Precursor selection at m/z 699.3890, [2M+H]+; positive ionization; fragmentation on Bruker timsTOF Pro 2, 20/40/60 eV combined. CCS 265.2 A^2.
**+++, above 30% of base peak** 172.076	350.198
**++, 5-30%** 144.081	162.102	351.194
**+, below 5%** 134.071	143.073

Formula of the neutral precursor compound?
C20H23N5O
Assigned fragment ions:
350.198 C20H24N5O+; 172.076 C11H10NO+; 162.102 C9H12N3+; 144.081 C10H10N+
Detected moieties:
amide; aniline nitrogen; benzene ring; piperidine; pyrimidine
Molecular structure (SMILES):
c1ccc(N2CC=CC2)cc1C(=O)NC1CCN(c2ncccn2)CC1
Compound:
3-(2,5-dihydro-1H-pyrrol-1-yl)-N-[1-(pyrimidin-2-yl)piperidin-4-yl]benzamide
